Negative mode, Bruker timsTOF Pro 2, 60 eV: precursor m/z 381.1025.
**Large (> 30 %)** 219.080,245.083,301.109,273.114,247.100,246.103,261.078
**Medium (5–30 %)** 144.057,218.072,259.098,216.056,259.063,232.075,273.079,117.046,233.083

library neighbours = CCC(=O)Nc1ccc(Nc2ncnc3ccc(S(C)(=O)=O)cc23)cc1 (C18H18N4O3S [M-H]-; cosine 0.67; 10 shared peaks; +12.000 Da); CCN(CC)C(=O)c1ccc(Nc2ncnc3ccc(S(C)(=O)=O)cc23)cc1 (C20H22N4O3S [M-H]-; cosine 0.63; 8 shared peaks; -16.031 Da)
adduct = [M-H]-
formula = C19H18N4O3S
groups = lactam, sulfone, aniline nitrogen, benzene ring, pyrimidine
smiles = CS(=O)(=O)c1ccc2ncnc(Nc3cccc(N4CCCC4=O)c3)c2c1
